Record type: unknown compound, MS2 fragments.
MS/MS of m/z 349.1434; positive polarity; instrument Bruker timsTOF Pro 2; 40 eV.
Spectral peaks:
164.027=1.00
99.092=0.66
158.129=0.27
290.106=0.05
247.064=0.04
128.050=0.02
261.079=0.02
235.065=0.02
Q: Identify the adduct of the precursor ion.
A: [M+H]+
Q: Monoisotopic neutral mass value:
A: 348.1353
Q: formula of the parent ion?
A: C17H22ClN4O2+
Q: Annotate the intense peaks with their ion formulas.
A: 164.027 C9H7ClN+; 158.129 C7H16N3O+; 99.092 C5H11N2+
Q: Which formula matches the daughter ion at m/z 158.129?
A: C7H16N3O+
Q: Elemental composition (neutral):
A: C17H21ClN4O2
Q: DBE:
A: 9
Q: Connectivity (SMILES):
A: O=C(CN1CCN(C(=O)Cc2c[nH]c3ccc(Cl)cc23)CC1)NC
Q: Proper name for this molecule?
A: 2-{4-[2-(5-chloro-1H-indol-3-yl)acetyl]piperazin-1-yl}-N-methylacetamide
